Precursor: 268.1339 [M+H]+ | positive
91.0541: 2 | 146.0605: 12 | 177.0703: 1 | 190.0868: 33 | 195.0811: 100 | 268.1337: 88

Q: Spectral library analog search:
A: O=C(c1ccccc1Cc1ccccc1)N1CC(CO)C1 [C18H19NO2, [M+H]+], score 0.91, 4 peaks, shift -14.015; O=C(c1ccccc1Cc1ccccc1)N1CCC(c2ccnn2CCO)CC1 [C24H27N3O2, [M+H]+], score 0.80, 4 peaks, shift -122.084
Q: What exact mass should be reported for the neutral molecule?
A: 267.1259
Q: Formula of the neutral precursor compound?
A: C17H17NO2
Q: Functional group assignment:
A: amide, alcohol, benzene ring
Q: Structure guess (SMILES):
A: O=C(c1ccccc1Cc1ccccc1)N1CC(O)C1
Q: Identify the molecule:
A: 1-(2-benzylbenzoyl)azetidin-3-ol
Q: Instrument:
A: Bruker timsTOF Pro 2
Q: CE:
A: 20 eV
Q: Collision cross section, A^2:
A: 159.3
